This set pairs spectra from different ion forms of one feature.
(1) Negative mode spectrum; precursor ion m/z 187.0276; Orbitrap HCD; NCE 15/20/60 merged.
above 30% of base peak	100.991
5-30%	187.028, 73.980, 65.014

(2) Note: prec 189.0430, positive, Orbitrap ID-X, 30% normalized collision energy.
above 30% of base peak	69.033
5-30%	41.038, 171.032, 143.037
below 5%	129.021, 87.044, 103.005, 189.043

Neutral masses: 188.0349 from 187.0276 as [M-H]-; 188.0357 from 189.0430 as [M+H]+.
FORMULA: C7H9ClN2O2
FRAGMENTS: from the [M-H]- precursor, 100.991 C3H2ClN2-, 65.014 C3HN2-
SMILES: CC(Cn1cc(Cl)cn1)C(=O)O
